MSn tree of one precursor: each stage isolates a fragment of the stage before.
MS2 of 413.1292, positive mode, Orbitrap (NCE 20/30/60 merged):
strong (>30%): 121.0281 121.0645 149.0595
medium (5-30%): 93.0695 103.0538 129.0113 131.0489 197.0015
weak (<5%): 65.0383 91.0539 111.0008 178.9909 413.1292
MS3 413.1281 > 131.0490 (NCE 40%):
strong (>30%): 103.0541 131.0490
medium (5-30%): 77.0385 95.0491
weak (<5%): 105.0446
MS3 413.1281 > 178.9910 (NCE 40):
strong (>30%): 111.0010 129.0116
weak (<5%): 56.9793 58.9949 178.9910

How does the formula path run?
C20H21N4O4S+ -(C11H14N4O3S)-> C9H7O+
C20H21N4O4S+ -(C13H18N2O2)-> C7H3N2O2S+
1. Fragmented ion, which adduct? [M+H]+
2. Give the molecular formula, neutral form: C20H20N4O4S
3. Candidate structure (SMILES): CCOc1ccccc1C(=O)N1CCN(C(=O)c2cnc3sccn3c2=O)CC1
